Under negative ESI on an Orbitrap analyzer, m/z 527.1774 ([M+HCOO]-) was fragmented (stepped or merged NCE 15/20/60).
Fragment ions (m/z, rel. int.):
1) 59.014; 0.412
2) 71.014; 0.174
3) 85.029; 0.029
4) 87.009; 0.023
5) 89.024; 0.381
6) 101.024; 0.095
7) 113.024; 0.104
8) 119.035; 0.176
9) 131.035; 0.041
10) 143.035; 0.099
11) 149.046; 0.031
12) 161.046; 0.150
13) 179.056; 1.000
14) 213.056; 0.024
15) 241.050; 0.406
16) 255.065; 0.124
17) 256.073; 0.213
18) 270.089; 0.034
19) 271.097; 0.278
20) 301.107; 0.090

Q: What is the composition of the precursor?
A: C24H31O13-
Q: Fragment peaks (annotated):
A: 271.097 C16H15O4-; 256.073 C15H12O4-; 179.056 C6H11O6-; 161.046 C6H9O5-; 119.035 C4H7O4-; 89.024 C3H5O3-; 71.014 C3H3O2-; 59.014 C2H3O2-
Q: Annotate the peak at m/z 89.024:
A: C3H5O3-
Q: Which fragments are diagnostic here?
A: 113.024 = hexuronic-acid or hexose ring fragment; 59.014 = acetate or sugar cross-ring ion
Q: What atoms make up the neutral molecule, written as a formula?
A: C23H30O11
Q: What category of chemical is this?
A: Stilbenes / Stilbene glycosides
Q: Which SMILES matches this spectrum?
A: COc1cc(C(CO)C(OC2OC(CO)C(O)C(O)C2O)c2ccc(O)c(OC)c2)ccc1O
